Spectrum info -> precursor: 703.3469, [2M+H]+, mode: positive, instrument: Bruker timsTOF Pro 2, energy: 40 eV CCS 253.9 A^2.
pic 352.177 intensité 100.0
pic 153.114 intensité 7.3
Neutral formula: C19H21N5O2
Suggested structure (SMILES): Cc1oc(-c2ccccc2)nc1CC(=O)NCc1nnc2n1CCCC2
